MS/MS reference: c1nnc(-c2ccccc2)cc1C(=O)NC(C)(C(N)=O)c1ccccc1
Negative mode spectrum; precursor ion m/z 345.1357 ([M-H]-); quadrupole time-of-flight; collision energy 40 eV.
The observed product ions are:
BIG PEAKS [>30%]: 231.118. MID-SIZE PEAKS [5-30%]: 155.061 [C10H7N2-], 127.055. SMALL PEAKS [<5%]: 259.099, 143.050.
